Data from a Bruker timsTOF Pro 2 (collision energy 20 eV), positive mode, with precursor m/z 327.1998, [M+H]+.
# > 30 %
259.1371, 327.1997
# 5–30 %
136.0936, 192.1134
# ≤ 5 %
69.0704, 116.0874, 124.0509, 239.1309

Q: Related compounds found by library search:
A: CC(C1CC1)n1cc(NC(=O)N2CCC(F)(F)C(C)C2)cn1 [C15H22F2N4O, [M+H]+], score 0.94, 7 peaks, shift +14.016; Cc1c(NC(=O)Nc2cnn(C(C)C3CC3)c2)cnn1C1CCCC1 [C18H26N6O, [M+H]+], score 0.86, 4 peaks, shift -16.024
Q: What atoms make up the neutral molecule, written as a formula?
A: C16H24F2N4O
Q: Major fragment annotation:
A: 259.1371 C11H17F2N4O+, 192.1134 C10H14N3O+, 136.0936 C6H12F2N+
Q: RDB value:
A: 6
Q: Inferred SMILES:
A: C1(F)(F)CCCN(C(=O)Nc2cc(C)n(C(C)C3CC3)n2)CC1
